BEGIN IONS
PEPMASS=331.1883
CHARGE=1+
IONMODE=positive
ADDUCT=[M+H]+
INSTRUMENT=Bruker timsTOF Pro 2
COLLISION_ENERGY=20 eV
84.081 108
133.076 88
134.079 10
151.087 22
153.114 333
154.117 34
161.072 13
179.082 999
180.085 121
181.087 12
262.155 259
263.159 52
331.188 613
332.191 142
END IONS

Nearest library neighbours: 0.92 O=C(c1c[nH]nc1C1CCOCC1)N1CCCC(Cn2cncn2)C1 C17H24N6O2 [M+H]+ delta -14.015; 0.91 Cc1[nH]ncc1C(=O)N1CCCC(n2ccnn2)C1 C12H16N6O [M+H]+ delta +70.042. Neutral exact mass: 330.1804. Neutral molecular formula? C16H22N6O2. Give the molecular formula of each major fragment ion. 262.155 C14H20N3O2+; 179.082 C9H11N2O2+; 153.114 C7H13N4+. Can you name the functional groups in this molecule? amide; piperidine; pyrazole. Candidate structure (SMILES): O=C(c1c[nH]nc1C1CCOCC1)N1CCCC(n2ccnn2)C1. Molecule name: 1-[3-(oxan-4-yl)-1H-pyrazole-4-carbonyl]-3-(1H-1,2,3-triazol-1-yl)piperidine.
